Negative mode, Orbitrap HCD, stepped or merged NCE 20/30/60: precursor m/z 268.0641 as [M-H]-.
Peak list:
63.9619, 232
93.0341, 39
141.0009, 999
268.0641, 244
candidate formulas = C7H16ClN5O2S (+0.2 ppm), C9H13F2NO6 (+1.1 ppm), C12H15NO4S (-3.0 ppm), C10H9F2N5O2 (-3.9 ppm), C16H7N5 (+4.6 ppm); 9 CHNOPSFCl formulas within 5 ppm
formula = C12H15NO4S
smiles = C1CCN(S(=O)(=O)c2ccccc2)C(C(=O)O)C1
